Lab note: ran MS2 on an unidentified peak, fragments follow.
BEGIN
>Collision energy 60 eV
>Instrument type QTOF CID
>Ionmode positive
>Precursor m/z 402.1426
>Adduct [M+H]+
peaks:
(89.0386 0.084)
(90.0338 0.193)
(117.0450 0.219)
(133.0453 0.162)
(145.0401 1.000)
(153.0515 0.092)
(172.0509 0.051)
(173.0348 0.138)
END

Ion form [M+H]+; neutral M computed as 402.1426 - 1.0073 = 401.1353.
Even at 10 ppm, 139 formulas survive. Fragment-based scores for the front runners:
C21H18F3N3O2 +0.5 ppm, 100%
C19H15N9O2 +1.1 ppm, 100%
C14H18F3N9S -1.2 ppm, 100%
C15H20FN5O7 +1.6 ppm, 100%
No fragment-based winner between C21H18F3N3O2 and C19H15N9O2; C21H18F3N3O2 is assigned (+0.5 ppm, RDBE 13).
Assign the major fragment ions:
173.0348 C9H5N2O2+, loss of C12H14F3N
145.0401 C8H5N2O+, loss of C13H14F3NO
133.0453 C9H6F+, loss of C12H13F2N3O2
117.0450 C7H5N2+, loss of C14H14F3NO2
90.0338 C6H4N+, loss of C15H15F3N2O2
The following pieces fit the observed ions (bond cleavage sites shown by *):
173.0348 *C(=O)c1n[nH]c2ccccc2c1=O
145.0401 *c1n[nH]c2ccccc2c1=O
Output: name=N-cyclopropyl-4-oxo-N-{1-[3-(trifluoromethyl)phenyl]ethyl}-1,4-dihydrocinnoline-3-carboxamide; formula=C21H18F3N3O2; smiles=CC(c1cccc(C(F)(F)F)c1)N(C(=O)c1n[nH]c2ccccc2c1=O)C1CC1
